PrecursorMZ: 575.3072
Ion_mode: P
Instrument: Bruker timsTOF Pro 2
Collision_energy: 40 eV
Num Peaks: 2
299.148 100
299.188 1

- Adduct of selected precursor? [2M+Na]+
- Give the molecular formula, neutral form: C14H20N4O2
